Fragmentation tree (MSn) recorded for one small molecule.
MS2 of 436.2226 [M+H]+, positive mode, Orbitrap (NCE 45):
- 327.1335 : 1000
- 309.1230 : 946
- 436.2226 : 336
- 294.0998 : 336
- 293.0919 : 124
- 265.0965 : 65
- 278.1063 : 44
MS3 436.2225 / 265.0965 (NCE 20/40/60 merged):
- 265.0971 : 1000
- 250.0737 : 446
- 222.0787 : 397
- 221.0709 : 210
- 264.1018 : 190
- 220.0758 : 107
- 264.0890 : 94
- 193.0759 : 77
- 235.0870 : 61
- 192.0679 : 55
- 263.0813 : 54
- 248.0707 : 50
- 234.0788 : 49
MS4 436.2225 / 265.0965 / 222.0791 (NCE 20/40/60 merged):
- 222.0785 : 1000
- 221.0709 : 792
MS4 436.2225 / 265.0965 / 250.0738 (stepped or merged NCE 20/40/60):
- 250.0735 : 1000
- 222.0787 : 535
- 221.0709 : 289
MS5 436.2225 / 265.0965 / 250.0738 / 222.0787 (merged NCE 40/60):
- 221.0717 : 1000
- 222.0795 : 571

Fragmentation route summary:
C25H30N3O4+, minus C9H17NO2 gives C16H13N2O2+, minus C2H3O gives C14H10N2O+
C25H30N3O4+, minus C9H17NO2 gives C16H13N2O2+, minus CH3 gives C15H10N2O2+, minus CO gives C14H10N2O+
Question: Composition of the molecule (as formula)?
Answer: C25H29N3O4
Question: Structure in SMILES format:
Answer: COc1ccc(Nc2cc(C(=O)N3CCCC(C)C3)nc3cc(OC)c(OC)cc23)cc1
Question: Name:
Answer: 6,7-DIMETHOXY-N-(4-METHOXYPHENYL)-2-(3-METHYLPIPERIDINE-1-CARBONYL)QUINOLIN-4-AMINE
